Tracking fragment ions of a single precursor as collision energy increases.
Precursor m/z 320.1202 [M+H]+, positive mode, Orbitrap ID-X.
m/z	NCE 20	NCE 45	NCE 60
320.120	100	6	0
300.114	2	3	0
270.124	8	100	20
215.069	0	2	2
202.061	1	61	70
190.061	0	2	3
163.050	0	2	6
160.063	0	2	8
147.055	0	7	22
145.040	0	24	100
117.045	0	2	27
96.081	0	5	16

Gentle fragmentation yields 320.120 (C16H16F2N3O2+) as the main ion, while stronger fragmentation makes 145.040 (C8H5N2O+) the main ion.
{"fragments": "270.124 C15H16N3O2+, 202.061 C10H8N3O2+, 147.055 C8H7N2O+, 145.040 C8H5N2O+, 117.045 C7H5N2+, 96.081 C6H10N+", "formula": "C16H15F2N3O2", "smiles": "O=C(c1cc2ccncc2c(=O)[nH]1)N1CCC2(CC1)CC2(F)F"}
